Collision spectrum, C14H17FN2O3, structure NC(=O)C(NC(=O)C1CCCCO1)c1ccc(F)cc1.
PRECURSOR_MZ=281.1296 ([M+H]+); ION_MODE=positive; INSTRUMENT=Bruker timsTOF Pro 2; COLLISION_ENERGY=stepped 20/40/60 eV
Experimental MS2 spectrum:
83.051 35 C5H7O+
85.064 342 C5H9O+
97.046 22 C6H6F+
124.056 999 C7H7FN+
149.062 47
152.057 43 C7H8N2O2+
176.120 83
209.109 58 C11H14FN2O+
236.111 205
